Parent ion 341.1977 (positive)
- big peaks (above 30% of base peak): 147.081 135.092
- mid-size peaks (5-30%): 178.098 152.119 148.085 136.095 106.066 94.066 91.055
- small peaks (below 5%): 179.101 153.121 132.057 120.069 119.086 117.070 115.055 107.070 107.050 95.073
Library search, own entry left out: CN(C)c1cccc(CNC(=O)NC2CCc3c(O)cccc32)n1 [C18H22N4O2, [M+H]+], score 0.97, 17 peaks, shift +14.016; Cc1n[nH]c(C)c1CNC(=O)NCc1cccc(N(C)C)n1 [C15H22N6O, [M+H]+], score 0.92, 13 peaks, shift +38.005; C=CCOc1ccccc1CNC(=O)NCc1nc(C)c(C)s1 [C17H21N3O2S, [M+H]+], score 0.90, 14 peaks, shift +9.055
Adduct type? [M+H]+
Formula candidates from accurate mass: C19H24N4O2 (+1.5 ppm), C16H25FN4O3 (-1.9 ppm), C16H30F2O3S (+6.0 ppm), C17H34Cl2O2 (-9.3 ppm); 39 CHNOPSFCl formulas within 10 ppm
Elemental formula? C19H24N4O2
Class-specific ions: 91.055 = benzyl/tropylium
2D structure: COc1cccc2c1CCC2NC(=O)NCc1cccc(N(C)C)n1
Instrument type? Bruker timsTOF Pro 2
CE: 40 eV
Collision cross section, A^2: 185.6
